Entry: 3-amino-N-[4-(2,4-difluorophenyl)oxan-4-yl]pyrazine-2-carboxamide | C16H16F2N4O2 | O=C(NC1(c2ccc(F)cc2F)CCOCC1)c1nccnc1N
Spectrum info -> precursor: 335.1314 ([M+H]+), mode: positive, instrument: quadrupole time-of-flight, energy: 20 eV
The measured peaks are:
# Intense, > 30 %
139.062 / 335.132 [C16H17F2N4O2+]
# Moderate, 5–30 %
122.036 / 197.078 [C11H11F2O+]
# Faint, ≤ 5 %
94.041
CCS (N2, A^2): 181.2
